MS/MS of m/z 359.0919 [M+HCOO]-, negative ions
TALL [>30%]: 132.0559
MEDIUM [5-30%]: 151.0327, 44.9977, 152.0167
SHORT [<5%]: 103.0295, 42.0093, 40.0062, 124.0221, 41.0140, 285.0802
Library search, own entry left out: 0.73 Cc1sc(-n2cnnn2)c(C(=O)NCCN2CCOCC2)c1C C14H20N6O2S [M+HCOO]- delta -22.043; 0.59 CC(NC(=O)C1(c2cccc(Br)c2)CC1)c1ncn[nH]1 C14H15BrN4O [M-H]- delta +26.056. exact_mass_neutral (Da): 314.0950. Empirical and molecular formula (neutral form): C14H14N6OS. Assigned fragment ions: 152.0167 C7H6NOS-. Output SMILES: Cc1sc(-n2cnnn2)c(C(=O)NCc2ccccn2)c1C. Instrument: Orbitrap ID-X. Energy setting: 60% (normalized).
